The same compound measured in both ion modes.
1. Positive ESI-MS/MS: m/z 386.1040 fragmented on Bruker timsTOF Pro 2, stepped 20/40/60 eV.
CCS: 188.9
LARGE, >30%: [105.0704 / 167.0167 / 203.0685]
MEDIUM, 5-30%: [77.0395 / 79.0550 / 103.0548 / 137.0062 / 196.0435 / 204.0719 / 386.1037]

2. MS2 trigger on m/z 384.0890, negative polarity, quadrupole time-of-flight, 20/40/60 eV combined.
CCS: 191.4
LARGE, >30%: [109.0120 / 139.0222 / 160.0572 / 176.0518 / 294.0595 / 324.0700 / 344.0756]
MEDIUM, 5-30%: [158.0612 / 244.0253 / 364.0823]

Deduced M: 385.0967 from 386.1040 as [M+H]+; 385.0963 from 384.0890 as [M-H]-.
- Suggest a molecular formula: C18H18F3NO3S
- Which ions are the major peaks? from the [M-H]- precursor, 344.0756 C18H15FNO3S-; 324.0700 C18H14NO3S-; 176.0518 C10H7FNO-; 139.0222 C7H7OS-; 109.0120 C6H5S-
- Can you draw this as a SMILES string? Cc1ccc(CNC(=O)c2cc3c(s2)CCOC3)c(OCC(F)(F)F)c1
